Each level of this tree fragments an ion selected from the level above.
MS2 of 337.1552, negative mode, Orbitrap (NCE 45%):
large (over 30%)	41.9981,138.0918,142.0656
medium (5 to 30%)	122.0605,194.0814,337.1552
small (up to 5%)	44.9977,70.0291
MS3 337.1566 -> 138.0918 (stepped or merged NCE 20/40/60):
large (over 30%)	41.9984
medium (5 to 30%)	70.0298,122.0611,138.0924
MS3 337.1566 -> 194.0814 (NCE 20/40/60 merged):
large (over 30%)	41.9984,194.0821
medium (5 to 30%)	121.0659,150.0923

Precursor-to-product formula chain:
C20H21N2O3- -(C12H9NO2)-> C8H12NO-
C20H21N2O3- -(C10H9N)-> C10H12NO3-
Adduct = [M-H]-
Formula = C20H22N2O3
Smiles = O=C(O)C12CCC(C(=O)NCCc3cnc4ccccc4c3)(CC1)C2
